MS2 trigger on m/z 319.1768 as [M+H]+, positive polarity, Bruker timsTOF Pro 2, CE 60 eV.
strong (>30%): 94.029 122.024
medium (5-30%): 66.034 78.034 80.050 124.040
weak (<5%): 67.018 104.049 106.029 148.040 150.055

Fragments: 150.055 C8H8NO2+; 124.040 C6H6NO2+; 122.024 C6H4NO2+; 94.029 C5H4NO+; 80.050 C5H6N+; 78.034 C5H4N+; 67.018 C4H3O+; 66.034 C4H4N+
Formula: C16H22N4O3
Smiles: CCOc1ncccc1C(=O)NCCCc1nc(C(C)C)no1
